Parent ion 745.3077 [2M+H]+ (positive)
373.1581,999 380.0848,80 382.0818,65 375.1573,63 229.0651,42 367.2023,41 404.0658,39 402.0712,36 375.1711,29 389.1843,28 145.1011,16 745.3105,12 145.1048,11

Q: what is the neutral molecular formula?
C20H24N2O3S
Please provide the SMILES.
Cc1cc(S(N)(=O)=O)cc(C(=O)NC2CC(C)(C)c3ccccc32)c1C
Which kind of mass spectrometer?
Bruker timsTOF Pro 2
Which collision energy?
20 eV
Collision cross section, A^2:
269.7
